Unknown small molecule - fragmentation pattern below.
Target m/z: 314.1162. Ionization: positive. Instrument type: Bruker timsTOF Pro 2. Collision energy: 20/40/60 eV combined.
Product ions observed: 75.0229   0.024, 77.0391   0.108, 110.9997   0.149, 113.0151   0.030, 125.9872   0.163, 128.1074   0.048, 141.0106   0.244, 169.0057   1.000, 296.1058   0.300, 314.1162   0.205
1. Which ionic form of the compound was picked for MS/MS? [M+H]+
2. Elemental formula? C15H20ClNO4
3. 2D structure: COc1cc(C(=O)NCC2(CO)CCOCC2)ccc1Cl
